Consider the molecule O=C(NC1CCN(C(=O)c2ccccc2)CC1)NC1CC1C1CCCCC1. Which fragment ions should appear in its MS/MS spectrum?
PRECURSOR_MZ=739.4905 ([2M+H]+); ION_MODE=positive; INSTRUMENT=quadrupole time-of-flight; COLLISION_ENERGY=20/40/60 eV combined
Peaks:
81.070 = 2 / 105.034 = 5 / 123.117 = 3 / 140.144 = 25 / 188.108 = 6 / 205.134 = 21 / 231.114 = 30 / 370.250 = 100
